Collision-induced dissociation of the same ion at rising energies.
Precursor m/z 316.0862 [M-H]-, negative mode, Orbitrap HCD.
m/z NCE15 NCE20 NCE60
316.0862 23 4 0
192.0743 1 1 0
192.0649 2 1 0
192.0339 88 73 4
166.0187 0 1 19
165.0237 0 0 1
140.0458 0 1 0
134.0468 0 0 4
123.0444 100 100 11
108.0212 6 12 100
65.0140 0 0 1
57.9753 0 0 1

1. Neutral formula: C14H15N5O2S
2. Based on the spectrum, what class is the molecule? Imidazopyrimidines
3. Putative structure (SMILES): COc1ccccc1OCCSc1nc2ncnc(N)c2[nH]1
